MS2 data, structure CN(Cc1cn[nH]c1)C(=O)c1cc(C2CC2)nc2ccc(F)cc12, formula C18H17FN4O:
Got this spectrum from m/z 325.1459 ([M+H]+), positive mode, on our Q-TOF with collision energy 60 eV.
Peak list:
big peaks:
146.0407 [C9H5FN+]	148.0558 [C9H7FN+]	160.0565 [C10H7FN+]	172.0568 [C11H7FN+]	185.0641 [C12H8FN+]	186.0719 [C12H9FN+]	187.0789 [C12H10FN+]	188.0869 [C12H11FN+]	204.0822
mid-size peaks:
81.0447 [C4H5N2+]	133.0453	134.0410	158.0408 [C10H5FN+]	201.0888	217.1136 [C13H14FN2+]	245.1086 [C14H14FN2O+]
CCS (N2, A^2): 177.1
